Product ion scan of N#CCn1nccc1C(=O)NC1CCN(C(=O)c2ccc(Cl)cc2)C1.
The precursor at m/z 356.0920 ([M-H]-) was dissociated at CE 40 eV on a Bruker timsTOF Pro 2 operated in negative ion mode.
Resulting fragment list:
78.036 3 C5H4N-
79.030 74 C4H3N2-
106.041 100 C5H4N3-
111.000 5 C6H4Cl-
154.008 4 C7H5ClNO-
221.046 3
